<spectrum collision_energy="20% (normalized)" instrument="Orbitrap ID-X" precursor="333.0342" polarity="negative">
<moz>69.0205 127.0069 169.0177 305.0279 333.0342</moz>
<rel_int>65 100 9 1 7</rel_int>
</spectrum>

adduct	[M-H]-
candidate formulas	C14H13ClF2O5 (-1.4 ppm), C10H14N4O5S2 (+2.7 ppm), C13H11ClN6OS (+3.3 ppm); 56 CHNOPSFCl formulas within 5 ppm
formula	C13H11ClN6OS
fragments	169.0177 C7H6ClN2O-, 127.0069 C5H4ClN2-, 69.0205 CHN4-
smiles	O=C(CC(c1ccsc1)n1cnnn1)Nc1ccc(Cl)cn1
